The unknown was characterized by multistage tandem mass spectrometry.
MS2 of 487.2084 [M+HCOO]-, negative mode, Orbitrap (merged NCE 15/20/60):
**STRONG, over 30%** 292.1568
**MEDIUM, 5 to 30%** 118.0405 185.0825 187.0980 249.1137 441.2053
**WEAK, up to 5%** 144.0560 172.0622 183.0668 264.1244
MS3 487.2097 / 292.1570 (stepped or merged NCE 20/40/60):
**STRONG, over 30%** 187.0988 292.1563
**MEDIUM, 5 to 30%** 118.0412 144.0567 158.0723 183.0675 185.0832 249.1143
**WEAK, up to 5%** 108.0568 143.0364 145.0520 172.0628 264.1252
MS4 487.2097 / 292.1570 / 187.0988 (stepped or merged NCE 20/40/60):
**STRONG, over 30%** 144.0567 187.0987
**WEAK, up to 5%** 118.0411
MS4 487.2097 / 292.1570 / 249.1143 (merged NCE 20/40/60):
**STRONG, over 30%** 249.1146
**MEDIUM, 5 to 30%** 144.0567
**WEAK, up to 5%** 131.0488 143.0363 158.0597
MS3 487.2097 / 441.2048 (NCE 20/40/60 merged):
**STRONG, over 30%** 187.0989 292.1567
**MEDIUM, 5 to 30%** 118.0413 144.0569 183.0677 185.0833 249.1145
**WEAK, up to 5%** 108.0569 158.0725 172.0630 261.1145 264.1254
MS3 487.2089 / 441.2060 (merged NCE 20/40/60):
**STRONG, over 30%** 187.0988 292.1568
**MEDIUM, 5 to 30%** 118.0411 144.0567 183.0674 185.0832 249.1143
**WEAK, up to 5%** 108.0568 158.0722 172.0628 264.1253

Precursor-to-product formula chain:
C26H27N6O4-, minus C9H9NO4 gives C17H18N5-, minus C7H7N gives C10H11N4-
C26H27N6O4-, minus C9H9NO4 gives C17H18N5-, minus C2H5N gives C15H13N4-
C26H27N6O4-, minus CH2O2 gives C25H25N6O2-
C26H27N6O4-, minus CH2O2 gives C25H25N6O2-
FORMULA: C25H26N6O2
SMILES: c1cc(NC(=O)N2CCC3(C2)Nc2cccnc2N=C3NCc2ccccc2)ccc1OC
